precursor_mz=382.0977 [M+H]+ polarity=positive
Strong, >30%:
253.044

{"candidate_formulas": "C12H21Cl2N7OS (-0.3 ppm), C18H15N5O3S (+2.3 ppm), C11H16FN5O9 (-7.3 ppm), C12H20ClN5O5S (+8.0 ppm); 151 CHNOPSFCl formulas within 10 ppm", "formula": "C18H15N5O3S", "fragments": "253.044 C14H9N2OS+", "groups": "amide; benzene ring; thiophene; pyrazole", "smiles": "c1cccc(-n2cc(C(=O)NCCc3nc(=O)o[nH]3)c(-c3cccs3)n2)c1", "instrument": "Bruker timsTOF Pro 2", "collision_energy": "20 eV", "ccs": "195.1"}
